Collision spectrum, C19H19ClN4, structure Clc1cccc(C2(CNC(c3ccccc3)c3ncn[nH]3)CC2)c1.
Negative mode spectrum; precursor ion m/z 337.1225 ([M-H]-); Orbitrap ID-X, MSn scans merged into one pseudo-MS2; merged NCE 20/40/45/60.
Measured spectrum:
41.0140	4;
68.0247	11 <C2H2N3->;
81.0330	2 <C3H3N3->;
116.0503	7 <C8H6N->;
128.0502	6 <C9H6N->;
156.0562	14 <C9H6N3->;
157.0639	100 <C9H7N3->;
158.0717	26 <C9H8N3->;
185.0823	3 <C10H9N4->;
337.1215	51 <C19H18ClN4->
